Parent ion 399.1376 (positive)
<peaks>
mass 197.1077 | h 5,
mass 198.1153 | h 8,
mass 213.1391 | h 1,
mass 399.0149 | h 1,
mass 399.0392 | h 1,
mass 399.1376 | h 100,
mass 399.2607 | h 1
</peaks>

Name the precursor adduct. [M+H]+
Monoisotopic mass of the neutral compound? 398.1300
Possible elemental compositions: C21H22N2O4S (+0.7 ppm), C19H24FO6P (+2.2 ppm), C14H19F5N6S (-2.2 ppm), C9H22F4N8OS2 (+2.3 ppm), C14H26ClF3O7 (-4.0 ppm); 81 CHNOPSFCl formulas within 5 ppm
Best-fit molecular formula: C21H22N2O4S
Fragment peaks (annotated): 197.1077 C13H13N2+
Which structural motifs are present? methoxy; aniline nitrogen; sulfonamide; benzene ring; pyridine
What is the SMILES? COc1ccc(OC)c(S(=O)(=O)Nc2cccc(CCc3ccccn3)c2)c1
Which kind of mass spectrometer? Orbitrap ID-X
Energy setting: NCE 20%
